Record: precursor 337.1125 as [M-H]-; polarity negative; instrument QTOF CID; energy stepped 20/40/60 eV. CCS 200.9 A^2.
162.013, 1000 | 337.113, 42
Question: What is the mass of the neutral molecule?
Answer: 338.1201
Question: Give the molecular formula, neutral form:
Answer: C18H18N4OS
Question: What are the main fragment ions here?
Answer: 162.013 C7H4N3S-
Question: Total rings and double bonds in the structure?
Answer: 12
Question: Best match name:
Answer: N-(2,5-diethylphenyl)-2-(pyrimidin-2-yl)-1,3-thiazole-5-carboxamide
Question: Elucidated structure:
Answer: CCc1ccc(CC)c(NC(=O)c2cnc(-c3ncccn3)s2)c1
